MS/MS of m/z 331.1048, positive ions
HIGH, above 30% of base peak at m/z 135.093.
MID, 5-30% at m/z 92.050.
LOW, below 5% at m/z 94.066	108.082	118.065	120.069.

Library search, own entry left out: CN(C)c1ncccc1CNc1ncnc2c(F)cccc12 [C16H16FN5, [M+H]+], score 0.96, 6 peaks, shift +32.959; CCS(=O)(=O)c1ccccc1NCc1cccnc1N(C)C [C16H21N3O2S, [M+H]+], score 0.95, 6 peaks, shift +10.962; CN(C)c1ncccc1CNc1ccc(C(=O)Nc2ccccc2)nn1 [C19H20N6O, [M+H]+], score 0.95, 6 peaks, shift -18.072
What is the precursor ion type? [M+H]+
Best-fit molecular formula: C16H18N4S2
Label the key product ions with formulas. 135.093 C8H11N2+, 92.050 C6H6N+
RDBE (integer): 10
Substructure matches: secondary amine, pyridine, thiophene, thiazole
Structure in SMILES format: CN(C)c1ncccc1CNCc1csc(-c2cccs2)n1
Which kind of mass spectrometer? Bruker timsTOF Pro 2
Energy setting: 40 eV
Collision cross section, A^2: 171.1
